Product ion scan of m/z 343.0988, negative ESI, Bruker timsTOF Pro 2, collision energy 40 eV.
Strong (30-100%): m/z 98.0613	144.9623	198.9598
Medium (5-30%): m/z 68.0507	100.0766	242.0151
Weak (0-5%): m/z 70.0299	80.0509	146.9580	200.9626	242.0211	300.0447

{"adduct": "[M-H]-", "formula": "C16H22Cl2N2O2", "smiles": "CCCC(NC(=O)N1CCCC1CO)c1ccc(Cl)c(Cl)c1", "name": "N-[1-(3,4-dichlorophenyl)butyl]-2-(hydroxymethyl)pyrrolidine-1-carboxamide"}
